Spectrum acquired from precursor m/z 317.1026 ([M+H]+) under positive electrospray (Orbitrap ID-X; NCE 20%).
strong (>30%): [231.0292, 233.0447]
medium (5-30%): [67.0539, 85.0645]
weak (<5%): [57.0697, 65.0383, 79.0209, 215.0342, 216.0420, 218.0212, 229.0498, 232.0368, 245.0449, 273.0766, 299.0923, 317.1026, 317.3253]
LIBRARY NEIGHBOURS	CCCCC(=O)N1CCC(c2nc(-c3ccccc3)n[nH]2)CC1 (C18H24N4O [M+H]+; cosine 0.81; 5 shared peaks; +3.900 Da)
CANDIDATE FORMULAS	C17H16O6 (+2.0 ppm), C9H14FN8O2P (-2.6 ppm), C13H20F4S2 (+3.4 ppm); 29 CHNOPSFCl formulas within 5 ppm
FORMULA	C17H16O6
CLASS	Coumarins and derivatives / Furanocoumarins
NP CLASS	Shikimates and Phenylpropanoids; Coumarins; Furocoumarins
SMILES	COc1c2ccoc2c(OCC2OC2(C)C)c2oc(=O)ccc12
NAME	Byakangelicol
MAIN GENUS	Angelica
